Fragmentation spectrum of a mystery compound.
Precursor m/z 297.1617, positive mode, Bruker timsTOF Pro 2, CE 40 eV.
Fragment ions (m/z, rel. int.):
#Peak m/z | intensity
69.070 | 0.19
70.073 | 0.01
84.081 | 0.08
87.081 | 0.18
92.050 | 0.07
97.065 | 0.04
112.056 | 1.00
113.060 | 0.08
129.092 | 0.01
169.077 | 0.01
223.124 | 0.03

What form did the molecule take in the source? [M+H]+. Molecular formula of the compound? C15H21FN2O3. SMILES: CCC(C)(CC(=O)OC)NCC(=O)Nc1ccccc1F.
